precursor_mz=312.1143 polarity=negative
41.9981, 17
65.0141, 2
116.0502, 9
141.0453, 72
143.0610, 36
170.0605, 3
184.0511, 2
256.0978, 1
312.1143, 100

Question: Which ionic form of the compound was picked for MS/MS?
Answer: [M-H]-
Question: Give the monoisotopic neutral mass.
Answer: 313.1215
Question: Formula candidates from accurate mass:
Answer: C20H15N3O (+0.2 ppm), C12H16F5N3O (+0.7 ppm), C9H17F6N3O2 (-2.9 ppm), C11H24ClN3O3S (-3.6 ppm), C10H21FN3O5P (+4.1 ppm); 19 CHNOPSFCl formulas within 5 ppm
Question: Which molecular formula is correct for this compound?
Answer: C20H15N3O
Question: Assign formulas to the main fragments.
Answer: 143.0610 C9H7N2-; 141.0453 C9H5N2-; 116.0502 C8H6N-; 41.9981 CNO-
Question: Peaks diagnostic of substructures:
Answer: 41.9981 = cyanate
Question: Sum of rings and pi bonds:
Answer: 15
Question: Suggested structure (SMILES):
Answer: O=C(NN=Cc1c[nH]c2ccccc12)c1cccc2ccccc12
Question: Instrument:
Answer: Orbitrap ID-X
Question: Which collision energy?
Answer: stepped or merged NCE 20/45/60
